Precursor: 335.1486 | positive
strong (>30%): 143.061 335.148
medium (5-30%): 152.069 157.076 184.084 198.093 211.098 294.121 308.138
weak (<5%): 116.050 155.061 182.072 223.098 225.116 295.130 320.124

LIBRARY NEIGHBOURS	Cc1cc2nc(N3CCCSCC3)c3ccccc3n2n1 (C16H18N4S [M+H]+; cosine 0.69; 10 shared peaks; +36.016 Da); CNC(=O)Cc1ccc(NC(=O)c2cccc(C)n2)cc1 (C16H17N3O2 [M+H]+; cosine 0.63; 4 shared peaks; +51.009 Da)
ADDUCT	[M+H]+
NEUTRAL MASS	334.1405
CANDIDATE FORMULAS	C14H18F4N4O (-1.0 ppm), C17H17F3N4 (+2.4 ppm), C9H21F3N6O2S (+4.3 ppm), C22H22OS (+6.5 ppm); 57 CHNOPSFCl formulas within 10 ppm
FORMULA	C17H17F3N4
FRAGMENTS	320.124 C16H15F3N4+; 223.098 C13H11N4+; 211.098 C12H11N4+; 182.072 C11H8N3+; 152.069 C6H9F3N+
RDBE	10
GROUPS	benzene ring, piperidine, pyrazole, pyrimidine, trifluoromethyl
SMILES	n1c(N2CCCC(C(F)(F)F)C2)c2ccccc2n2nc(C)cc12
NAME	1-{2-methylpyrazolo[1,5-a]quinazolin-5-yl}-3-(trifluoromethyl)piperidine
INSTRUMENT	Bruker timsTOF Pro 2
COLLISION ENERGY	40 eV
CCS	172.2
